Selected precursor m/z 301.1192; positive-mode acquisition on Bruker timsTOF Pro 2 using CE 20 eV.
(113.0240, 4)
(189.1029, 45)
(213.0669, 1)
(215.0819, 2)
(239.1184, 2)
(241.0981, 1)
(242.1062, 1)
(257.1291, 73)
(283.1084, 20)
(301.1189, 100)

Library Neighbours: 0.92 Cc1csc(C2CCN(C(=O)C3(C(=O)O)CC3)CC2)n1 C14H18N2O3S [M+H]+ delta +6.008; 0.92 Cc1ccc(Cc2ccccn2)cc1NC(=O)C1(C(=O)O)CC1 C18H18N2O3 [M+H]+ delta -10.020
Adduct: [M+H]+
Formula: C16H16N2O4
Fragments: 283.1084 C16H15N2O3+, 257.1291 C15H17N2O2+, 189.1029 C11H13N2O+, 113.0240 C5H5O3+
Name: 1-{[3-(4,5-dimethyl-1,3-oxazol-2-yl)phenyl]carbamoyl}cyclopropane-1-carboxylic acid
Smiles: n1c(-c2cccc(NC(=O)C3(C(=O)O)CC3)c2)oc(C)c1C
